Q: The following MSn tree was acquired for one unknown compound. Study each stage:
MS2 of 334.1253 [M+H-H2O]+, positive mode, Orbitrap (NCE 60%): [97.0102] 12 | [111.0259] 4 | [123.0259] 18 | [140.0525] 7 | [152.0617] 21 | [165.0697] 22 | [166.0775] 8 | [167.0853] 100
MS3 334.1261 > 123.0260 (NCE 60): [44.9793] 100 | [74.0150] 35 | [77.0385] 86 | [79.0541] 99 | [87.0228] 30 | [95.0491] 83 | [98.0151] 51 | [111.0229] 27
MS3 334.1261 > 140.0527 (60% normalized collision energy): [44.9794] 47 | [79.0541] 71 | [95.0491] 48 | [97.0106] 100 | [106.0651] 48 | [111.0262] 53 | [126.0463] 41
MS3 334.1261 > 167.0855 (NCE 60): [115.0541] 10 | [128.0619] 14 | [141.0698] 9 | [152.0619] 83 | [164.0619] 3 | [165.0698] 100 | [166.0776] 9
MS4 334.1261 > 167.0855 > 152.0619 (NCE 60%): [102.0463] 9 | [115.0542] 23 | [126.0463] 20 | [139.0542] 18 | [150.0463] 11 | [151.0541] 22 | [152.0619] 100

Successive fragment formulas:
C21H20NOS+ -(C14H13NO)-> C7H7S+
C21H20NOS+ -(C14H10O)-> C7H10NS+
C21H20NOS+ -(C8H9NOS)-> C13H11+ -(CH3)-> C12H8+
Formula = C21H21NO2S
Smiles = Cc1ccsc1C(O)CNC(=O)C(c1ccccc1)c1ccccc1
